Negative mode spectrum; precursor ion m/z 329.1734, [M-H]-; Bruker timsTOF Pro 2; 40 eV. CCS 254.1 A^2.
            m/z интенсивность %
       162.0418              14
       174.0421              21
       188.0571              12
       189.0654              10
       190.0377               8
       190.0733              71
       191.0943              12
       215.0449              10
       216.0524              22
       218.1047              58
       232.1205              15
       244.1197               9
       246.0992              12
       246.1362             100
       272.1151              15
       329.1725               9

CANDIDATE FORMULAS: C16H22N6O2 (+0.8 ppm), C11H25F3N6S (-2.0 ppm), C10H28Cl2N8 (-2.2 ppm), C13H26ClF3N4 (+2.6 ppm), C15H27ClN4O2 (-4.8 ppm); 34 CHNOPSFCl formulas within 10 ppm
FORMULA: C16H22N6O2
FRAGMENTS: 272.1151 C13H14N5O2-; 246.1362 C12H16N5O-; 232.1205 C11H14N5O-; 218.1047 C10H12N5O-; 216.0524 C9H6N5O2-; 190.0733 C8H8N5O-; 174.0421 C7H4N5O-; 162.0418 C6H4N5O-
RDBE: 9
SMILES: CC(C)(C)n1ncc2c(=O)[nH]c(N3CCN(C4CC4)C(=O)C3)nc21
